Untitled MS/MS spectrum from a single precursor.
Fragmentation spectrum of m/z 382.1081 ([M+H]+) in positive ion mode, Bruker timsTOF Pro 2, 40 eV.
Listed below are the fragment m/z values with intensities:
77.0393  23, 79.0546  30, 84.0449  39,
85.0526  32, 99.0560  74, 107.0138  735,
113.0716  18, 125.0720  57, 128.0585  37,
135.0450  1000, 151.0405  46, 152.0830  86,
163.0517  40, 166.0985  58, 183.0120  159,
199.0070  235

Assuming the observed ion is [M+H]+, M is 382.1081 - 1.0073 = 381.1008 Da.
Mass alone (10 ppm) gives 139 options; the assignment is C16H19N3O6S, error +3.6 ppm, RDBE 9.
Key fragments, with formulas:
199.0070 C8H7O4S+, loss of C8H13N3O2
183.0120 C8H7O3S+, loss of C8H13N3O3
166.0985 C8H12N3O+, loss of C8H8O5S
163.0517 C8H7N2O2+, loss of C8H13NO4S
152.0830 C7H10N3O+, loss of C9H10O5S
135.0450 C8H7O2+, loss of C8H13N3O4S
125.0720 C6H9N2O+, loss of C10H11NO5S
107.0138 C6H3O2+, loss of C10H17N3O4S
99.0560 C4H7N2O+, loss of C12H13NO5S
Putative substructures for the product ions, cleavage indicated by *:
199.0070 *S(=O)(=O)c1cccc2c1OCCO2
135.0450 *c1cccc2c1OCCO2
125.0720 *CC(*)c1nnc(CC)o1
99.0560 *c1nnc(CC)o1
Taken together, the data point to CCc1nnc(C2CN(S(=O)(=O)c3cccc4c3OCCO4)CCO2)o1 (C16H19N3O6S).
